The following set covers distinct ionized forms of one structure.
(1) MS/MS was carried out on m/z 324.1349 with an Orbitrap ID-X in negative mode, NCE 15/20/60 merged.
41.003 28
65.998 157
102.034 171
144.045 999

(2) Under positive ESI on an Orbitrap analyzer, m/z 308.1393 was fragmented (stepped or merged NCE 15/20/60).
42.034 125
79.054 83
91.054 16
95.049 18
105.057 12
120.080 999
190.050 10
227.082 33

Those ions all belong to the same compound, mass 325.1422 from 324.1349 as [M-H]-; 325.1426 from 308.1393 as [M+H-H2O]+.
{"formula": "C18H19N3O3", "fragments": "from the [M-H]- precursor, 102.034 C7H4N-; 65.998 C3NO-", "smiles": "c1cc(C(O)CCNC(=O)c2cc(-c3ccccc3)on2)n(C)c1"}
